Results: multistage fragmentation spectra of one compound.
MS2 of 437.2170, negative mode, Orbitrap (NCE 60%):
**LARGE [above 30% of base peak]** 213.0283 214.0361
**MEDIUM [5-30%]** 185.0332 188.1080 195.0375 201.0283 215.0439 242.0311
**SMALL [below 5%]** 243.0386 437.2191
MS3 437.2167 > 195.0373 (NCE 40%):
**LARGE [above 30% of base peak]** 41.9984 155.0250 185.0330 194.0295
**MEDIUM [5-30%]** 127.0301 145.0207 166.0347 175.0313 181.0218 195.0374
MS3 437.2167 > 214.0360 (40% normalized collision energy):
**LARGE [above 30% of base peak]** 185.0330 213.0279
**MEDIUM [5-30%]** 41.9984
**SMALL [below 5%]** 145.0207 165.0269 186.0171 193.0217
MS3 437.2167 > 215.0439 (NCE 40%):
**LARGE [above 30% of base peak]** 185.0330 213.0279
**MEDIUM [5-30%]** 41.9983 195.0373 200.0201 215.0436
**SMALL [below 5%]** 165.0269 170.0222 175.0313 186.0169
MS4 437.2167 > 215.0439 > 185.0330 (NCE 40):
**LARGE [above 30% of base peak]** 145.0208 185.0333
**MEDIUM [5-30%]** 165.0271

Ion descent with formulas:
C22H28F3N4O2- -(C13H23FN2O)-> C9H5F2N2O-
C22H28F3N4O2- -(C13H23N2O)-> C9H5F3N2O-
C22H28F3N4O2- -(C13H22N2O)-> C9H6F3N2O- -(CH2O)-> C8H4F3N2-
ADDUCT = [M-H]-
FORMULA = C22H29F3N4O2
SMILES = CC(C(=O)N1CC(=O)Nc2cc(C(F)(F)F)ccc21)N1CCCC2(CCN(C)CC2)C1
